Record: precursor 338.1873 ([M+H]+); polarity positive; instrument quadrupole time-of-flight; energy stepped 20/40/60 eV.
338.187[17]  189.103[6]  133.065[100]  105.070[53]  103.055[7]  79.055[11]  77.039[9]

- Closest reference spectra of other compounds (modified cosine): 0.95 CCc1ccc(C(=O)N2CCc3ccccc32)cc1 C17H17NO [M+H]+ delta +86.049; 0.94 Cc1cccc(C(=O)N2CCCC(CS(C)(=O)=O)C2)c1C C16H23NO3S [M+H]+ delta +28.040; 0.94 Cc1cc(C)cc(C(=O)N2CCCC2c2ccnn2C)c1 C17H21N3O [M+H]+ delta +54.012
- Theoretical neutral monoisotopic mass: 337.1790
- What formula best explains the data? C20H23N3O2
- SMILES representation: Cc1ccc(C)c(C(=O)Nc2cc(C(N)=O)ccc2N2CCCC2)c1
